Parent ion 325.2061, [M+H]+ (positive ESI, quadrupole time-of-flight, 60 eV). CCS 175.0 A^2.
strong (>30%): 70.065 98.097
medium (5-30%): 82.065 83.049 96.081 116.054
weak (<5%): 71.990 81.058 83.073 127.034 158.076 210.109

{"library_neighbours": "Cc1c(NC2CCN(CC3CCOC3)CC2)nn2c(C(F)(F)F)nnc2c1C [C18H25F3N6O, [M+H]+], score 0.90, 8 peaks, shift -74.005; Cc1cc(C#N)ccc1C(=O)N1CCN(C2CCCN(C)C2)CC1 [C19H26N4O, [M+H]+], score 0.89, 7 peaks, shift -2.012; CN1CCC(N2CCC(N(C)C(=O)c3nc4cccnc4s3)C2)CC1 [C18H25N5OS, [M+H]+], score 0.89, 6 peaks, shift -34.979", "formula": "C16H28N4OS", "groups": "tertiary amine; piperidine", "name": "N-[3-(2-methylpropyl)-1,2,4-thiadiazol-5-yl]-1-[(oxolan-3-yl)methyl]piperidin-4-amine", "smiles": "CC(C)Cc1nsc(NC2CCN(CC3CCOC3)CC2)n1"}
